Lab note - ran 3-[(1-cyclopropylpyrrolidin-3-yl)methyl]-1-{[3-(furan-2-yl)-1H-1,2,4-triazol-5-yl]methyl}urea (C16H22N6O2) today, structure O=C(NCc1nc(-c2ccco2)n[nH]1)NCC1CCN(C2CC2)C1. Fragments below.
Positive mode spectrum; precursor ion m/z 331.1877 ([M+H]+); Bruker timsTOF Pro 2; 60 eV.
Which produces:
**tall** 82.065 [C5H8N+],94.029 [C5H4NO+],122.097 [C8H12N+],125.071 [C6H9N2O+],148.051 [C7H6N3O+],167.118 [C9H15N2O+]
**medium** 67.042 [C4H5N+],68.049 [C4H6N+],69.058 [C4H7N+],70.065 [C4H8N+],80.050 [C5H6N+],84.081 [C5H10N+],96.081 [C6H10N+],120.045 [C7H6NO+],124.113 [C8H14N+]
**short** 109.090 [C7H11N+]
Ion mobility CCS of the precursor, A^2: 177.9
